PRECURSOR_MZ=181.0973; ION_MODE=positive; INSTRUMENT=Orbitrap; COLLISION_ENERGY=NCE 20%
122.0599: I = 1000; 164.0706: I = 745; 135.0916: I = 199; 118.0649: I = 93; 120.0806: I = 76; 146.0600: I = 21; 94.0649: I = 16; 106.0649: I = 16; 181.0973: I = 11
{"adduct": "[M+H]+", "formula": "C9H12N2O2", "fragments": "164.0706 C9H10NO2+; 135.0916 C8H11N2+; 118.0649 C8H8N+", "class": "Carboxylic acids and derivatives / Amino acids, peptides, and analogues", "np_class": "Amino acids and Peptides / Small peptides", "smiles": "Nc1ccc(CC(N)C(=O)O)cc1", "name": "4-Amino-L-Phenylalanine"}
